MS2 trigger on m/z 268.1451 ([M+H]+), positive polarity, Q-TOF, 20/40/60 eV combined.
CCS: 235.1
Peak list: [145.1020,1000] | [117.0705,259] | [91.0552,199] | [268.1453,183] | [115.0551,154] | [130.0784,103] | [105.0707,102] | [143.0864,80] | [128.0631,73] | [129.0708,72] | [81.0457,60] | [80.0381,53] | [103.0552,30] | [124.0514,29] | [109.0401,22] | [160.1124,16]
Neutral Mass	267.1372
Fragments	145.1020 C11H13+, 130.0784 C10H10+, 117.0705 C9H9+, 115.0551 C9H7+, 91.0552 C7H7+
Diagnostic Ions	91.0552 = benzyl/tropylium
Formula	C16H17N3O
Rdbe	10
Smiles	O=C(NCC1CCCc2ccccc21)c1cnccn1
